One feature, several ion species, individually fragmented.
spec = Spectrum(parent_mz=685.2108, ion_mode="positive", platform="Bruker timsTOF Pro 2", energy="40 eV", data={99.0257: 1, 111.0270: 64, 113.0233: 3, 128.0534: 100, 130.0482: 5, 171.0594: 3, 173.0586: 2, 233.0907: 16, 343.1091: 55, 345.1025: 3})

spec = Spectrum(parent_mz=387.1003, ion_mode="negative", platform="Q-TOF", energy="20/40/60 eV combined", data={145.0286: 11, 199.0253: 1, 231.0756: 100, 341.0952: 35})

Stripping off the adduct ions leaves 342.1018 from 685.2108 as [2M+H]+; 342.1021 from 387.1003 as [M+HCOO]-.
Chemical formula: C16H17F3N2OS. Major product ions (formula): from the [2M+H]+ precursor, 343.1091 C16H18F3N2OS+; 128.0534 C6H10NS+. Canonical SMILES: CC(NC(=O)NCCc1cccs1)c1cccc(C(F)(F)F)c1.
